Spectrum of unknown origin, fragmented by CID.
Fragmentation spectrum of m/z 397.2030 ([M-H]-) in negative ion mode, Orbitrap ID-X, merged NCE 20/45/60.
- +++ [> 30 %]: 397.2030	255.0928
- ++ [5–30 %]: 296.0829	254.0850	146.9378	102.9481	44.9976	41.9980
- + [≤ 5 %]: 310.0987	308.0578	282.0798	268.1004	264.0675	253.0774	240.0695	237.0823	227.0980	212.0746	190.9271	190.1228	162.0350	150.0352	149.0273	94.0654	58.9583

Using [M-H]-, the arithmetic 397.2030 + 1.0073 gives 398.2103 Da for M.
Within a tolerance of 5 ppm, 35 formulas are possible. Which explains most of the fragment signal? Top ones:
C17H30N6O3S +0.7 ppm, 78%
C12H25F3N10O2 -2.8 ppm, 75%
C15H35N4O4PS -3.5 ppm, 76%
C22H27FN4O2 -3.8 ppm, 85%
C16H35ClN4O3S -3.9 ppm, 78%
C22H27FN4O2 accounts for the largest share of fragment intensity and is selected (-3.8 ppm, RDBE 11).
Peak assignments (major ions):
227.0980 C14H12FN2-, loss of C8H14N2O2
212.0746 C13H9FN2-, loss of C9H17N2O2
41.9980 CNO-, loss of C21H26FN3O; cyanate
Assigned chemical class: Organoheterocyclic compounds > Indoles and derivatives > Indolines
We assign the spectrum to Sunitinib, formula C22H27FN4O2, SMILES CCN(CC)CCNC(=O)c1c(C)[nH]c(C=C2C(=O)Nc3ccc(F)cc32)c1C.
